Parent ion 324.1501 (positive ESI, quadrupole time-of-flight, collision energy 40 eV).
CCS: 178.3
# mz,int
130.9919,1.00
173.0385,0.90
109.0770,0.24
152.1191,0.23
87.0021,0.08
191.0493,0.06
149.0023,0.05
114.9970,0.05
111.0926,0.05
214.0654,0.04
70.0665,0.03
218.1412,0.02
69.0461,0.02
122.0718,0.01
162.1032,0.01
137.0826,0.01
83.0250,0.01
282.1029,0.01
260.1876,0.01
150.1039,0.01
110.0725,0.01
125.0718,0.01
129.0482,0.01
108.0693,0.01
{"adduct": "[M+H]+", "formula": "C14H21N5O2S", "groups": "sulfonamide, imidazole, pyrimidine", "smiles": "CCCCc1ccnc(NS(=O)(=O)c2cn(C(C)C)cn2)n1"}
